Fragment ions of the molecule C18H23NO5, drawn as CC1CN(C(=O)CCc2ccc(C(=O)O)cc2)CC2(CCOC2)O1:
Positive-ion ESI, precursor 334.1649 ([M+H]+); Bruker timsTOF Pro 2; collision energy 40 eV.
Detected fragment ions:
Tall: m/z 83.0494 [C5H7O+], 105.0702 [C8H9+], 131.0503 [C9H7O+], 149.0606 [C9H9O2+]
Medium: m/z 70.0654 [C4H8N+], 79.0552 [C6H7+], 82.0657 [C5H8N+], 88.0760 [C4H10NO+], 103.0549 [C8H7+], 135.0447 [C8H7O2+], 140.1084 [C8H14NO+], 158.1182 [C8H16NO2+]
Short: m/z 81.0334 [C5H5O+], 107.0500 [C7H7O+], 133.0649 [C9H9O+]
